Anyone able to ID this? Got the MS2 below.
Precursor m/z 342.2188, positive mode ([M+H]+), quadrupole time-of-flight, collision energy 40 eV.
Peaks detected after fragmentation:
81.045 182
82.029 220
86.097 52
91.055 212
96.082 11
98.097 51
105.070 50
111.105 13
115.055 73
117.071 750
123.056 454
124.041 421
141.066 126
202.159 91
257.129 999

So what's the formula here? C20H27N3O2. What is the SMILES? Cc1noc(C)c1C(=O)NC(Cc1ccccc1)CN1CCCCC1.
